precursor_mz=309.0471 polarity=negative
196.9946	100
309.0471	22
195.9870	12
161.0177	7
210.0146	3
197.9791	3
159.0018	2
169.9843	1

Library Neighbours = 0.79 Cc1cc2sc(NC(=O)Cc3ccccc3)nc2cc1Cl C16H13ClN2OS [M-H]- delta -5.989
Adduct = [M-H]-
Neutral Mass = 310.0543
Formula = C14H15ClN2O2S
Smiles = Cc1ccc(Cl)c2sc(NC(=O)C3OCCC3C)nc12
Instrument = Bruker timsTOF Pro 2
Collision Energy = 40 eV
Ccs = 171.1
